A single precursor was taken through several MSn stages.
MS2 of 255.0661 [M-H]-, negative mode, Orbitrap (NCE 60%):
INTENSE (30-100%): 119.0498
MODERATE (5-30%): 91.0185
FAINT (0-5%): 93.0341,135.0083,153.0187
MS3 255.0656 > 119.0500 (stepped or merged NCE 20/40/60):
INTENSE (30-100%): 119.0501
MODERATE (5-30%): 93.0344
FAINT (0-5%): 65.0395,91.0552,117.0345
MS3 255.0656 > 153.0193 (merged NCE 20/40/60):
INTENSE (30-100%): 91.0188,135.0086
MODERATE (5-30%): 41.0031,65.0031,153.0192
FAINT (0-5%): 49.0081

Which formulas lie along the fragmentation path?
C15H11O4- -(C7H4O3)-> C8H7O-
{"formula": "C15H12O4", "class": "Linear 1,3-diarylpropanoids / Chalcones and dihydrochalcones", "np_class": "Shikimates and Phenylpropanoids / Flavonoids / Chalcones", "name": "isoliquiritigenin", "smiles": "O=C(C=Cc1ccc(O)cc1)c1ccc(O)cc1O", "reported_from": "Glycyrrhiza uralensis, Glycyrrhiza glabra, among others"}
